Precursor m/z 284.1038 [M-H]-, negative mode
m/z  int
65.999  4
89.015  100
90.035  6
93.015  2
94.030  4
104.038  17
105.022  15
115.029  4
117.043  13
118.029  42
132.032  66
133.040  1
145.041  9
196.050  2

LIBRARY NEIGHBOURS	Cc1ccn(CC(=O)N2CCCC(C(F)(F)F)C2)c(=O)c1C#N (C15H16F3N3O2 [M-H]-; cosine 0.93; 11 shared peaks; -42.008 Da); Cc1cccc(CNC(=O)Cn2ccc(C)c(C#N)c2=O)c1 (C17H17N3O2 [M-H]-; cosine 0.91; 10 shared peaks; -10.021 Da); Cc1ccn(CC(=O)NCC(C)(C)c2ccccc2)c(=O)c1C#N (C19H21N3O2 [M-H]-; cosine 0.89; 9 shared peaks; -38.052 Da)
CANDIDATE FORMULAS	C15H15N3O3 (-0.9 ppm), C8H12FN9O2 (+4.5 ppm), C13H20NO4P (-6.7 ppm), C11H11N9O (+8.5 ppm); 28 CHNOPSFCl formulas within 10 ppm
FORMULA	C15H15N3O3
PRECURSOR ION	C15H14N3O3-
SMILES	C(c1ccco1)N(C)C(=O)Cn1ccc(C)c(C#N)c1=O
INSTRUMENT	Bruker timsTOF Pro 2
COLLISION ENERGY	60 eV
CCS	164.0
